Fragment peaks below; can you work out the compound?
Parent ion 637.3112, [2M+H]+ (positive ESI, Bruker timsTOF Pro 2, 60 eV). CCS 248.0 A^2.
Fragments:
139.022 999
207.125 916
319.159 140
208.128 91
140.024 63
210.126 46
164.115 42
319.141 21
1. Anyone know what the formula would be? C16H22N4OS
2. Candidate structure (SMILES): n1(CC)cnnc1C1CCN(C(=O)c2ccc(CC)s2)CC1
